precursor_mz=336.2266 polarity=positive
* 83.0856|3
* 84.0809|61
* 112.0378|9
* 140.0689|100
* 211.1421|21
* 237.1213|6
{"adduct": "[M+H]+", "neutral_mass": "335.2184", "formula": "C16H28F3N3O", "rdbe": "3", "smiles": "CCN(CC1CCN(C(=O)NC2CCCCC2)C1)CC(F)(F)F", "instrument": "Bruker timsTOF Pro 2", "collision_energy": "40 eV", "ccs": "175.7"}
